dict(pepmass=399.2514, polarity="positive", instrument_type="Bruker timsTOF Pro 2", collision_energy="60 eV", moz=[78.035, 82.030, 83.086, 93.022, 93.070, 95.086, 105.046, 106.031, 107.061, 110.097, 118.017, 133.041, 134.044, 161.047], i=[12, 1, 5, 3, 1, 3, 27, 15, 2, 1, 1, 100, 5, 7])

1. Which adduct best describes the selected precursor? [M+H]+
2. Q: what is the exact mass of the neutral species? 398.2430
3. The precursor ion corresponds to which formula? C21H31N6O2+
4. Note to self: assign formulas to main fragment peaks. 161.047 C7H5N4O+, 83.086 C6H11+, 78.035 C5H4N+
5. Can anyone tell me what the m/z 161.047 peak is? C7H5N4O+
6. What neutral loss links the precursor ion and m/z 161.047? C14H26N2O
7. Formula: C21H30N6O2
8. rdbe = 10
9. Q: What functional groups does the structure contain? amide; pyridine
10. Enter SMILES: c12cc(C(=O)N3CCCCCC(NC(=O)C(C)(C)C(=C)C)C3)cnc1n(C)nn2
